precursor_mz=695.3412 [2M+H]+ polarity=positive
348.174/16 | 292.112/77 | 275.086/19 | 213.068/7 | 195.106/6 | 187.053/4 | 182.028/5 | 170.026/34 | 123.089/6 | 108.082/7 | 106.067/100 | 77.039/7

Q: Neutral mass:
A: 347.1667
Q: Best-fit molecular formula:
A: C18H25N3O2S
Q: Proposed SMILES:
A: CC(NCc1ccccc1S(=O)(=O)NC(C)(C)C)c1ccncc1
Q: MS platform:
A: Bruker timsTOF Pro 2
Q: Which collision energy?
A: 60 eV
Q: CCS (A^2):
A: 249.6
